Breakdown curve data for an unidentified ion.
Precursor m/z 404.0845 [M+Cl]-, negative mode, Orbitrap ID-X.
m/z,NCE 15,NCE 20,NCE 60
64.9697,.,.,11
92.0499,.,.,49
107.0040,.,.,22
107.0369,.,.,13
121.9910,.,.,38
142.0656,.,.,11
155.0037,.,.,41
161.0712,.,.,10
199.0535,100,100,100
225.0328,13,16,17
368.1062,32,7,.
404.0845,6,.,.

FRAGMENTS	368.1062 C19H18N3O3S-, 107.0040 C2H5NO2S-, 64.9697 HO2S-
FORMULA	C19H19N3O3S
SMILES	CCNS(=O)(=O)c1ccc(NC(=O)Nc2cccc3ccccc23)cc1
